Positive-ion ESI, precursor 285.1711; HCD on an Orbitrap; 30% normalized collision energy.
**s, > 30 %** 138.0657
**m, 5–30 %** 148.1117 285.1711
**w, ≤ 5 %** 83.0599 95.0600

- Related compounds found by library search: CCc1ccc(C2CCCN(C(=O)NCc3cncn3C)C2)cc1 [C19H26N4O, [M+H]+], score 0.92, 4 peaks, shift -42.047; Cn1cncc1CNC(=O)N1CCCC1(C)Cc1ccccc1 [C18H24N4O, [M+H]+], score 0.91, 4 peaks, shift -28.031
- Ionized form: [M+H]+
- Which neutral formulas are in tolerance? C16H20N4O (+0.4 ppm), C8H22ClFN8 (-0.6 ppm), C12H25FO6 (+1.1 ppm), C11H20F4N4 (+5.0 ppm); 7 CHNOPSFCl formulas within 5 ppm
- Write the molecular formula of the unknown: C16H20N4O
- From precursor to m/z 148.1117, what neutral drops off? C6H7N3O
- Count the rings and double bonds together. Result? 9
- Compound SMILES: Cn1cncc1CNC(=O)N1CCC(c2ccccc2)C1
- Name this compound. N-[(1-methyl-1H-imidazol-5-yl)methyl]-3-phenylpyrrolidine-1-carboxamide
